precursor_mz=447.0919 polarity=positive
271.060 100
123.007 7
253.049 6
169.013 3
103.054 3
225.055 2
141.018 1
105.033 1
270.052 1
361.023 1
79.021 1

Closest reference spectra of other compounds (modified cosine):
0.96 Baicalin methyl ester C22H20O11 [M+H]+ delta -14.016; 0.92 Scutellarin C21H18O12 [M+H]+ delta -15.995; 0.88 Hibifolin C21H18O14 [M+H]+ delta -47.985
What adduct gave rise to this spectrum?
[M+H]+
Possible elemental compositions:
C22H17ClF2N2O4 (+0.3 ppm), C21H18O11 (-0.6 ppm), C18H24ClF4O2PS (-2.9 ppm), C15H19F4N2O7P (-4.4 ppm), C28H12F2N2O2 (-4.6 ppm); 178 CHNOPSFCl formulas within 5 ppm
Suggest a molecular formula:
C21H18O11
MS2 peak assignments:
271.060 C15H11O5+, 253.049 C15H9O4+, 123.007 C6H3O3+
NP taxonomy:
Shikimates and Phenylpropanoids > Flavonoids > Flavones
Best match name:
Baicalin
What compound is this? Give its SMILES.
O=C(O)C1OC(Oc2cc3oc(-c4ccccc4)cc(=O)c3c(O)c2O)C(O)C(O)C1O
Typical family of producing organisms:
Lamiaceae
Instrument:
Orbitrap ID-X
Which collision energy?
NCE 60%
